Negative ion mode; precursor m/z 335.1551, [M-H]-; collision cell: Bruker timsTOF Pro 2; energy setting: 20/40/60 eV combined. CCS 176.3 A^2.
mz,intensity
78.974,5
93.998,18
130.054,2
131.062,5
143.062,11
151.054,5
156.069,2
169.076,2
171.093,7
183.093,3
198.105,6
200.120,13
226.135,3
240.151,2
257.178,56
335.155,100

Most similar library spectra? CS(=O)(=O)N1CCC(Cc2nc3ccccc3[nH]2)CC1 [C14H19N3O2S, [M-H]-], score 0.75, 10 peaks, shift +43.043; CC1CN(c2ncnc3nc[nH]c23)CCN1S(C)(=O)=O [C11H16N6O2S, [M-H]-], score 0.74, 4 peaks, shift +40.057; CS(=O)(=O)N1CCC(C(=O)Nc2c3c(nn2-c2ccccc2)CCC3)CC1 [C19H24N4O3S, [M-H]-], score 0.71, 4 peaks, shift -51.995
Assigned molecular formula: C16H24N4O2S
MS2 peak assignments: 257.178 C15H21N4-; 200.120 C12H14N3-; 171.093 C11H11N2-; 143.062 C9H7N2-; 93.998 CH4NO2S-
Suggested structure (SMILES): CS(=O)(=O)NCCCN1CCCC(c2nc3ccccc3[nH]2)C1
